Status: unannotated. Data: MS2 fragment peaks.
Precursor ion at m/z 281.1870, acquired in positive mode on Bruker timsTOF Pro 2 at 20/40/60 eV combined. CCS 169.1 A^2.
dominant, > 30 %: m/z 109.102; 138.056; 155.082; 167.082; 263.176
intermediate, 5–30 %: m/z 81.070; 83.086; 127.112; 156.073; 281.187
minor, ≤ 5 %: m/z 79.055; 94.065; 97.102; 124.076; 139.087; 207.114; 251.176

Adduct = [M+H]+
Neutral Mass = 280.1787
Precursor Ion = C15H25N2O3+
Fragments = 263.176 C15H23N2O2+, 167.082 C8H11N2O2+, 155.082 C7H11N2O2+, 138.056 C7H8NO2+, 109.102 C8H13+
Neutral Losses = H2O (water) to 263.176
Formula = C15H24N2O3
Rdbe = 5
Groups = amide
Smiles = CC(C)c1cc(C(=O)NCC2CCOC2C(C)C)no1
Name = 5-(propan-2-yl)-N-{[(2R,3R)-2-(propan-2-yl)oxolan-3-yl]methyl}-1,2-oxazole-3-carboxamide
